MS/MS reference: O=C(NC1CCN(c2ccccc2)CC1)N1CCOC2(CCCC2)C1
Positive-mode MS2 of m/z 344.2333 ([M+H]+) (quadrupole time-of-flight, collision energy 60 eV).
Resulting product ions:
mass;rel. int.;annotation
77.039;31;C6H5+
79.055;34;C6H7+
81.070;83;C6H9+
91.055;8;C7H7+
99.081;18;C6H11O+
104.050;50;C7H6N+
106.066;90;C7H8N+
118.066;23;C8H8N+
130.066;9;C9H8N+
132.081;65;C9H10N+
142.123;10;C8H16NO+
144.081;11;C10H10N+
145.089;18;C10H11N+
158.097;33;C11H12N+
160.113;100;C11H14N+
Collision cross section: 186.5
